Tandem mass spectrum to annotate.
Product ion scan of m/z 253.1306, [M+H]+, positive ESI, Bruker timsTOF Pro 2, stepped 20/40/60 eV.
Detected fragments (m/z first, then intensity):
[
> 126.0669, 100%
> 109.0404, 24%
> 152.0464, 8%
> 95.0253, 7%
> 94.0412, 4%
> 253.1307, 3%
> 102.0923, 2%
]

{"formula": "C11H16N4O3", "smiles": "COc1nccc(NC(=O)NCC2CCCO2)n1"}
